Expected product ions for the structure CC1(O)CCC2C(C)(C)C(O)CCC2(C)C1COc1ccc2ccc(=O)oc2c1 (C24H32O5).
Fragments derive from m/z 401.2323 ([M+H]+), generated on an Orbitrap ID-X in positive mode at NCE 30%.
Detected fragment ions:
(163.0390, 999) = C9H7O3+ / (203.1797, 652) = C15H23+ / (109.1012, 284) = C8H13+ / (147.1169, 242) = C11H15+ / (95.0855, 210) = C7H11+ / (133.1013, 200) = C10H13+ / (135.1168, 138) = C10H15+ / (119.0856, 129) = C9H11+ / (107.0855, 118) = C8H11+ / (161.1326, 116) = C12H17+ / (121.1011, 81) = C9H13+ / (163.1481, 69) = C12H19+
